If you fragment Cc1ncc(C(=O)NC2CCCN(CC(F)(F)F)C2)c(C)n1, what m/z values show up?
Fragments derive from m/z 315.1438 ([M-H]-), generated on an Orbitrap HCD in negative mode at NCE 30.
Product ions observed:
  41.9980=3
  107.0610=100
  187.0686=3
  255.1249=4
  275.1315=5
  295.1376=63
  315.1441=15
